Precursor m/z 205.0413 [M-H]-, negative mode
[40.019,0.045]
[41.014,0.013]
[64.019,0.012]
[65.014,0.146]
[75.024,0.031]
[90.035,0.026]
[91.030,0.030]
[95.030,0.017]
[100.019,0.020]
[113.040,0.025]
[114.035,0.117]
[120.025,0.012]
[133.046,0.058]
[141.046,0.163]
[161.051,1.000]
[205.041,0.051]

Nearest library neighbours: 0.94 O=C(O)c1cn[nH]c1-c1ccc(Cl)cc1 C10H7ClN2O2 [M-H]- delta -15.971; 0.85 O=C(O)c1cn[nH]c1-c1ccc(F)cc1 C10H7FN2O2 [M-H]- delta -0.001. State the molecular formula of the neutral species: C10H7FN2O2. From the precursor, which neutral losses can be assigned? CO2 (carbon dioxide) to 161.051. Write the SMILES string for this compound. O=C(O)c1cc(-c2ccccc2F)n[nH]1. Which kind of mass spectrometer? Orbitrap ID-X, MSn scans merged into one pseudo-MS2. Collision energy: merged NCE 15/20/40/60.
